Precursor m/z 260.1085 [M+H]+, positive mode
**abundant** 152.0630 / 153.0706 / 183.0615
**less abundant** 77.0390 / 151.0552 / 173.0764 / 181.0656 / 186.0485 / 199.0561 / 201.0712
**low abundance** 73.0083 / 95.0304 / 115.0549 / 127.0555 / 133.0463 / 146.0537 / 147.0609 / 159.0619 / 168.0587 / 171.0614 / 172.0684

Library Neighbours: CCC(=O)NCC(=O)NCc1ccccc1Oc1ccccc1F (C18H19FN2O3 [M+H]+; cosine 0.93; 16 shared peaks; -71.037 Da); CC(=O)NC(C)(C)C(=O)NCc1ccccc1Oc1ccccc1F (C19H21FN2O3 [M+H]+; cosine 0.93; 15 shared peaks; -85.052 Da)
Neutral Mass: 259.1009
Formula: C15H14FNO2
Diagnostic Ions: 77.0390 = phenyl
Smiles: CC(=O)NCc1ccccc1Oc1ccccc1F
Instrument: Bruker timsTOF Pro 2
Collision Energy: 40 eV
Ccs: 158.1
